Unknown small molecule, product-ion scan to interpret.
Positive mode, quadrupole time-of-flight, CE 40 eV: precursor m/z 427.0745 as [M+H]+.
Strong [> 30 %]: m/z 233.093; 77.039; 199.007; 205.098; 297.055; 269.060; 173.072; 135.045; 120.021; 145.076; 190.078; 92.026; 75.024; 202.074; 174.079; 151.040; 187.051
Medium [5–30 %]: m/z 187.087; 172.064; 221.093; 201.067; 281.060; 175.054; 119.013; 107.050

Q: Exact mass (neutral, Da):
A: 426.0668
Q: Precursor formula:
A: C16H19N4O6S2+
Q: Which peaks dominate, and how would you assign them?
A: 281.060 C12H13N2O4S+, 269.060 C11H13N2O4S+, 199.007 C8H7O4S+, 135.045 C8H7O2+, 107.050 C7H7O+, 77.039 C6H5+
Q: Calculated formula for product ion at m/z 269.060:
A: C11H13N2O4S+
Q: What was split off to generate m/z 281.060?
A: C4H6N2O2S
Q: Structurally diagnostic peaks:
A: 77.039 = phenyl
Q: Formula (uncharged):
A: C16H18N4O6S2
Q: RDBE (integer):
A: 10
Q: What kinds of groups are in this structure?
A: methoxy, benzene ring, pyrazole
Q: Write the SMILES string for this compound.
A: COc1cc(OC)c(S(=O)(=O)n2ccc(C)n2)cc1S(=O)(=O)n1ccc(C)n1
